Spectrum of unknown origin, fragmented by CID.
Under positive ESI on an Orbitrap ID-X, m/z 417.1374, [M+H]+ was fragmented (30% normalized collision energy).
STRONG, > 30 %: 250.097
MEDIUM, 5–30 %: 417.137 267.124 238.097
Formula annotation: C23H20N4O2S
Structure, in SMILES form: O=C(CSc1ccccc1)N1CCc2nc3cc(-c4ccccc4)[nH]n3c(=O)c2C1
State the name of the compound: 2-phenyl-7-[2-(phenylsulfanyl)acetyl]-5,6,7,8-tetrahydropyrazolo[1,5-a]pyrido[4,3-d]pyrimidin-9(1H)-one
